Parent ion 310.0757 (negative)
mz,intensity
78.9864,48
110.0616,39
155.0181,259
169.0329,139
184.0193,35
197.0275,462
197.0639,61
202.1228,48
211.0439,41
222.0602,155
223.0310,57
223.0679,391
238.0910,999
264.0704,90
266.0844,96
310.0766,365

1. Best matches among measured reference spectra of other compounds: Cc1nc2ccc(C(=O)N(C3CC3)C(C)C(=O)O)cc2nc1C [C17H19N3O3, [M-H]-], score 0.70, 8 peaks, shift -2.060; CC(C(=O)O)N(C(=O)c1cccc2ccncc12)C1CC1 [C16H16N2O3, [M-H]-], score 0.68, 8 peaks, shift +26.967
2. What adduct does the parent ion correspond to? [M-H]-
3. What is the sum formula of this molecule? C14H17NO5S
4. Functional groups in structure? carboxylic acid; amide; sulfone; benzene ring
5. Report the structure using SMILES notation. CC(C(=O)O)N(C(=O)c1ccc(S(C)(=O)=O)cc1)C1CC1
6. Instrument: Bruker timsTOF Pro 2
7. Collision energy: 20 eV
8. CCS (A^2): 174.6
